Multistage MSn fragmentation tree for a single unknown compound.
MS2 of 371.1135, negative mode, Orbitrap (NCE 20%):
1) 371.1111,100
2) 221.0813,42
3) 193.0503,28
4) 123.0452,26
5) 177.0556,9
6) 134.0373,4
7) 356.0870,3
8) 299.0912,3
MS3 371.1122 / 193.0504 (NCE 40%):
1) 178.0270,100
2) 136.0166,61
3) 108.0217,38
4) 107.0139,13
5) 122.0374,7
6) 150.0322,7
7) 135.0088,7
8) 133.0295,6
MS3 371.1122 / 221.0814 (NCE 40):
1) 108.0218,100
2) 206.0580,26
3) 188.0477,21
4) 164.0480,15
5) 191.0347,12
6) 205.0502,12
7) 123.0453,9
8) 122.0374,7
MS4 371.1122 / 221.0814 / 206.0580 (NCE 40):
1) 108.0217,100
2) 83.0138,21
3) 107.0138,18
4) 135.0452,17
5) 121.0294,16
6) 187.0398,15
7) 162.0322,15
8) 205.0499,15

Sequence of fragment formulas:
C20H19O7-, minus C10H10O3 gives C10H9O4-
C20H19O7-, minus C8H6O3 gives C12H13O4-, minus CH3 gives C11H10O4-
ADDUCT: [M-H]-
FORMULA: C20H20O7
SMILES: C(=O)(c1ccc(O)c(OC)c1)C1(C)OC1(C)C(=O)c1ccc(O)c(OC)c1
